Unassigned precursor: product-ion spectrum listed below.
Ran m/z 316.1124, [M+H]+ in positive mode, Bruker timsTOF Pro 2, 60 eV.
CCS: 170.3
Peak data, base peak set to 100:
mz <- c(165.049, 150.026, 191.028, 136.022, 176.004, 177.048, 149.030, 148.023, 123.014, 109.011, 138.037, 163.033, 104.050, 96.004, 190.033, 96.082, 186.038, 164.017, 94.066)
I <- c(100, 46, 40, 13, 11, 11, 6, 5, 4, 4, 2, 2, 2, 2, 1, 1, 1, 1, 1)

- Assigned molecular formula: C16H17N3O2S
- Identify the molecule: 1-cyclopropyl-N-(3-methyl-2,3-dihydro-1,3-benzothiazol-2-ylidene)-5-oxopyrrolidine-3-carboxamide
- Deduced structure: Cn1c(=NC(=O)C2CC(=O)N(C3CC3)C2)sc2ccccc21
